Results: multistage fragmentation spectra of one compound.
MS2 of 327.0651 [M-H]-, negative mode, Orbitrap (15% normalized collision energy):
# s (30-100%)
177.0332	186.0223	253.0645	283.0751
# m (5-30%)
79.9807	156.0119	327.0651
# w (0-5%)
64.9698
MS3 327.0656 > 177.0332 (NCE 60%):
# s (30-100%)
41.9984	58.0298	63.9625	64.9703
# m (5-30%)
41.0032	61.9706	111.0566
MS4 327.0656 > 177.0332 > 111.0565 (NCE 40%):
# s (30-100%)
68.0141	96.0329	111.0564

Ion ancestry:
C13H15N2O6S- -(C8H6O3)-> C5H9N2O3S- -(H2O2S)-> C5H7N2O-
Question: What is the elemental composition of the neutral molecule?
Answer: C13H16N2O6S
Question: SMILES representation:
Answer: COc1ccc(S(=O)(=O)NC2CC(=O)N(C)C2)cc1C(=O)O
Question: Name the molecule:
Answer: 2-methoxy-5-[(1-methyl-5-oxopyrrolidin-3-yl)sulfamoyl]benzoic acid
